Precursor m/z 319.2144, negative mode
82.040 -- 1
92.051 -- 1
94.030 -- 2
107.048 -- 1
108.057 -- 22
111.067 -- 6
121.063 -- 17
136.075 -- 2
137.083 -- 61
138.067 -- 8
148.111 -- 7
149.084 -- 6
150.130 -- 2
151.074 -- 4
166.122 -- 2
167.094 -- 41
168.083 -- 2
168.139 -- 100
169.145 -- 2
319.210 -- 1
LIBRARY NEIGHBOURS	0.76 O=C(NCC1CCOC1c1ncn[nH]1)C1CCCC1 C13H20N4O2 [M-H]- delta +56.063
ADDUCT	[M-H]-
CANDIDATE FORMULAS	C10H28N10S (-0.7 ppm), C17H28N4O2 (+1.4 ppm), C12H26F2N8 (-9.9 ppm); 14 CHNOPSFCl formulas within 10 ppm
FORMULA	C17H28N4O2
FRAGMENTS	168.139 C10H18NO-, 167.094 C7H11N4O-, 138.067 C6H8N3O-, 137.083 C6H9N4-, 108.057 C5H6N3-
RDBE	6
SMILES	O1CCCC1c1nnc(CNC(=O)C2CC(C)CC(C)(C)C2)[nH]1
INSTRUMENT	Bruker timsTOF Pro 2
COLLISION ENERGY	60 eV
CCS	193.6
